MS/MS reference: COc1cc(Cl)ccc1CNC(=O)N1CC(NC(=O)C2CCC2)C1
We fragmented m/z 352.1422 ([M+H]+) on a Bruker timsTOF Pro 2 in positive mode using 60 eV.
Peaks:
idx,mass/charge,Abund
1,89.039,0.16
2,91.054,0.02
3,99.000,0.09
4,125.016,1.00
5,127.087,0.02
6,153.067,0.10
7,155.026,0.10
